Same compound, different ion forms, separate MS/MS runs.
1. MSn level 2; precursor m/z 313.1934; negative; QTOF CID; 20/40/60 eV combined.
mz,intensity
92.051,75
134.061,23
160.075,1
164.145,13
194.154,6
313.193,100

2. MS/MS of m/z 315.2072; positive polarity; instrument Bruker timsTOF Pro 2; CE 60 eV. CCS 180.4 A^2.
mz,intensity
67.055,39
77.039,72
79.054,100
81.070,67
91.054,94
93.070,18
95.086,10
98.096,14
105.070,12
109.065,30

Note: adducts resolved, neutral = 314.2007 from 313.1934 as [M-H]-, 314.1999 from 315.2072 as [M+H]+.
Q: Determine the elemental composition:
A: C19H26N2O2
Q: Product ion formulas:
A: from the [M-H]- precursor, 194.154 C12H20NO-, 164.145 C11H18N-, 134.061 C8H8NO-, 92.051 C6H6N-
Q: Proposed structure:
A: CC(CC(=O)Nc1ccccc1)NC1C2CCOC2C12CCC2
Q: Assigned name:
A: 3-({4-oxaspiro[bicyclo[3.2.0]heptane-6,1'-cyclobutan]-7-yl}amino)-N-phenylbutanamide
